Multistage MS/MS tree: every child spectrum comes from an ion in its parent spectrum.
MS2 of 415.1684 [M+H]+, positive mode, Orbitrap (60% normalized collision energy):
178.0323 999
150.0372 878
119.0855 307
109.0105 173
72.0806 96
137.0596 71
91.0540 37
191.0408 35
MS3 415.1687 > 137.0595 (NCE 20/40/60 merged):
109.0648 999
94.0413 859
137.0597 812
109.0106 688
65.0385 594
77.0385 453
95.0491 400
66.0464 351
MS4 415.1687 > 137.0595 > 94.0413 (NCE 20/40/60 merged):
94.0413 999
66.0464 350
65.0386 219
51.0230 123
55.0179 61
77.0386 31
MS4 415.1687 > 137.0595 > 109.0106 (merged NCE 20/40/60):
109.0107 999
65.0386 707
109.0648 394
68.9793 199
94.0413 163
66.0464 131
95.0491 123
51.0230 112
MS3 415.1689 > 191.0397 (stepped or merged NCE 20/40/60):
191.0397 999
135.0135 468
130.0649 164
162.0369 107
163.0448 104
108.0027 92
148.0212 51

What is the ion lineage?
C22H27N2O4S+ -(C12H18NO3)-> C10H9NOS+
FORMULA: C22H26N2O4S
CLASS: Organoheterocyclic compounds / Benzothiazepines
SMILES: O(C)c1ccc(C2Sc3ccccc3N(CCN(C)C)C(=O)C2OC(C)=O)cc1
NAME: diltiazem
